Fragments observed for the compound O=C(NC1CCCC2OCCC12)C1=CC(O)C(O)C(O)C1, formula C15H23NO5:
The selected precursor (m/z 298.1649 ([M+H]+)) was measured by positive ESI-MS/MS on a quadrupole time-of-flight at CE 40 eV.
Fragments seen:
> 139.0398 | 0.33
> 125.0970 | 0.23
> 111.0447 | 0.43
> 110.0608 | 0.23
> 107.0861 | 0.74
> 105.0705 | 0.18
> 95.0500 | 0.29
> 91.0548 | 0.47
> 83.0498 | 0.50
> 81.0706 | 0.31
> 79.0548 | 1.00
> 77.0391 | 0.25
